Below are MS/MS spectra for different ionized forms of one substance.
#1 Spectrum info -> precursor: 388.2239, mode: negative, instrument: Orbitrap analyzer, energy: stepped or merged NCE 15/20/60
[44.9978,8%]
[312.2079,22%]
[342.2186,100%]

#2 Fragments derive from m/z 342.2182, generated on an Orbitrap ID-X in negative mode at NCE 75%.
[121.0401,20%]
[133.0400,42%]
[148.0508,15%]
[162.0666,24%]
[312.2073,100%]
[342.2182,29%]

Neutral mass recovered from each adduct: 343.2257 from 388.2239 as [M+HCOO]-, 343.2255 from 342.2182 as [M-H]-.
FORMULA: C20H29N3O2
FRAGMENTS: from the [M+HCOO]- precursor, 342.2186 C20H28N3O2-, 312.2079 C19H26N3O-
SMILES: CN(CC12CC3CC(CC(C3)C1)C2)C(=O)c1cn[nH]c1C1CCOC1
